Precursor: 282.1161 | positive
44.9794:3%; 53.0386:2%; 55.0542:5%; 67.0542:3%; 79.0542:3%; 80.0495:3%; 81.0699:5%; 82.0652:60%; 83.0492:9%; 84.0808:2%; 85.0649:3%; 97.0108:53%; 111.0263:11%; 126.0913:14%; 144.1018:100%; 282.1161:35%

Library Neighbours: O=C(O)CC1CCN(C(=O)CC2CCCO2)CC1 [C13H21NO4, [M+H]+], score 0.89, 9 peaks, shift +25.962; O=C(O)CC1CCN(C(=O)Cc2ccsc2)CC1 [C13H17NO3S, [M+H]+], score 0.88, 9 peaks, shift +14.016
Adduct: [M+H]+
Neutral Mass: 281.1086
Formula: C14H19NO3S
Smiles: O=C(O)CC1CCN(C(=O)CCc2ccsc2)CC1
Instrument: Orbitrap ID-X, MSn scans merged into one pseudo-MS2
Collision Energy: NCE 20/30/40/60 merged
